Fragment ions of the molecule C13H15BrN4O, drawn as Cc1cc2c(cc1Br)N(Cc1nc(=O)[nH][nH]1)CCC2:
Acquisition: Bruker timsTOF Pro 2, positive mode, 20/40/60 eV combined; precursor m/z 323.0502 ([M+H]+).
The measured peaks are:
strong (>30%): 244.1329 [C13H16N4O+] 225.0155 [C10H12BrN+] 224.0075 [C10H11BrN+] 146.0969 [C10H12N+] 144.0811 [C10H10N+]
medium (5-30%): 145.0886 [C10H11N+] 131.0729 130.0660
Collision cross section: 161.1
